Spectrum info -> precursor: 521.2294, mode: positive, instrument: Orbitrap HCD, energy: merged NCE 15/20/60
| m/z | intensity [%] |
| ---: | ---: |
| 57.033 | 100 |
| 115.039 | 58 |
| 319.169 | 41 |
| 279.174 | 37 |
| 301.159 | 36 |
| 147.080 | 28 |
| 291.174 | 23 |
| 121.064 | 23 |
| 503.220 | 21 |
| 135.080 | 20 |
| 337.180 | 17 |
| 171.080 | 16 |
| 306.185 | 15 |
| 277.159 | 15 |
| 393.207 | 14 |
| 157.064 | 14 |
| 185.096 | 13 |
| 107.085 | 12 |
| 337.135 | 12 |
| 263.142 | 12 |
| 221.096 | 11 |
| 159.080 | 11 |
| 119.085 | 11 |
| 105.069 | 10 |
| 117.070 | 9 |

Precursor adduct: [M+H]+
Candidate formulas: C17H35F3N8O3S2 (-0.8 ppm), C28H37ClO7 (-1.3 ppm), C19H39ClFN4O7P (-1.5 ppm); 168 CHNOPSFCl formulas within 5 ppm
Assigned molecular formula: C28H37ClO7
Fragmentation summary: 503.220 C28H36ClO6+, 337.180 C22H25O3+, 171.080 C12H11O+, 147.080 C10H11O+, 135.080 C9H11O+, 121.064 C8H9O+, 115.039 C5H7O3+, 57.033 C3H5O+
Chemical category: Steroids and steroid derivatives / Pregnane steroids
Propose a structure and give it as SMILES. CCC(=O)OCC(=O)C1(OC(=O)CC)C(C)CC2C3CCC4=CC(=O)C=CC4(C)C3(Cl)C(O)CC21C
Known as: Beclomethasone dipropionate
